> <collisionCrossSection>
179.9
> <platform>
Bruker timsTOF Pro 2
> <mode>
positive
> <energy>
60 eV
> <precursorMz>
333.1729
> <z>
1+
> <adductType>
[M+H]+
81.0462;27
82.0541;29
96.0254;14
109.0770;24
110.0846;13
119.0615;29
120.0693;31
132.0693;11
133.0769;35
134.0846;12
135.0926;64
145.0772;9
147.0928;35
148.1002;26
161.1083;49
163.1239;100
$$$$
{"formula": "C17H21FN4O2", "groups": "amide; pyridine; imidazole; aryl fluoride", "smiles": "CCn1ccnc1C(NC(=O)c1ccc(F)cn1)C1CCOCC1"}
